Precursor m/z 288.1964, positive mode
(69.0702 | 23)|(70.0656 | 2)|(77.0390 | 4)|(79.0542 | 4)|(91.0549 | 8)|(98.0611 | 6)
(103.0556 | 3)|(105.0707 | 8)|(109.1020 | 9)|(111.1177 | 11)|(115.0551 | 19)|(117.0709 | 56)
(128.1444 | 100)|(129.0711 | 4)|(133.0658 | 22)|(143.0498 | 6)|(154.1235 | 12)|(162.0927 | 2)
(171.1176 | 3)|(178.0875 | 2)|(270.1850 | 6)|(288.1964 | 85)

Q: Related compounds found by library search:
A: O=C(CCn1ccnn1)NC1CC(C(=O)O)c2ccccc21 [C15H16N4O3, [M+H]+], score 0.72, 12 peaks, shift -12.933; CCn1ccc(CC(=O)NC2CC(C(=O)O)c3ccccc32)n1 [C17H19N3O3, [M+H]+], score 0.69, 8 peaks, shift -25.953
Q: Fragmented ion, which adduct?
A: [M+H-H2O]+
Q: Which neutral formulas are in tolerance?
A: C18H27NO3 (+1.9 ppm), C16H29F2NS (+2.7 ppm), C15H31NO3S (-9.1 ppm); 11 CHNOPSFCl formulas within 10 ppm
Q: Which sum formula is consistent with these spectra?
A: C18H27NO3
Q: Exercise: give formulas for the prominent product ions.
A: 154.1235 C9H16NO+, 133.0658 C9H9O+, 128.1444 C8H18N+, 117.0709 C9H9+, 115.0551 C9H7+, 111.1177 C8H15+, 109.1020 C8H13+, 69.0702 C5H9+
Q: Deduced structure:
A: CC(C)CCC(C)(O)CNC(=O)C1(O)Cc2ccccc2C1
Q: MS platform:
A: Bruker timsTOF Pro 2
Q: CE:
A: 20/40/60 eV combined
Q: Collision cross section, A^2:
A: 174.3
